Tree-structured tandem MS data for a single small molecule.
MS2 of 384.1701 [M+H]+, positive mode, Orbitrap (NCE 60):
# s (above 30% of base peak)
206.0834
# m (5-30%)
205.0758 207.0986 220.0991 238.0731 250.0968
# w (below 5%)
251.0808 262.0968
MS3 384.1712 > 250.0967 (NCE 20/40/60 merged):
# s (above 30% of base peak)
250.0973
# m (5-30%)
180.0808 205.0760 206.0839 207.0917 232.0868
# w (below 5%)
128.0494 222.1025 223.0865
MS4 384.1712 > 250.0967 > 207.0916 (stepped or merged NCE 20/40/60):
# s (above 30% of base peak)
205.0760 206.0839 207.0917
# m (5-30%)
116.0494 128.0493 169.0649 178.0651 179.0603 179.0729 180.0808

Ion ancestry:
C24H22N3O2+ -(C9H10O)-> C15H12N3O+ -(CHNO)-> C14H11N2+
1. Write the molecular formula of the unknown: C24H21N3O2
2. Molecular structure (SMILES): O=C(NC(CO)Cc1ccccc1)c1cc(-c2ccncc2)nc2ccccc12
